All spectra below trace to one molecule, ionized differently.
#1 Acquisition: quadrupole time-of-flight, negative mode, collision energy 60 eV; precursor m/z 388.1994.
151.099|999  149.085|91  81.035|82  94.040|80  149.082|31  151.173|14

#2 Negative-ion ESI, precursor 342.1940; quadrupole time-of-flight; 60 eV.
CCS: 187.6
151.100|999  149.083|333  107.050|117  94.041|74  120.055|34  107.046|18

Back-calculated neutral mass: 343.2012 from 388.1994 as [M+HCOO]-, 343.2013 from 342.1940 as [M-H]-.
Provide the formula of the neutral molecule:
C18H25N5O2
Product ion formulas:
from the [M-H]- precursor, 151.100 C7H11N4-; 149.083 C7H9N4-; 120.055 C6H6N3-; 107.050 C7H7O-; 94.041 C4H4N3-
Connectivity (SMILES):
COc1ccc(C)cc1C(C)NC(=O)N1CCC(c2nnc[nH]2)CC1
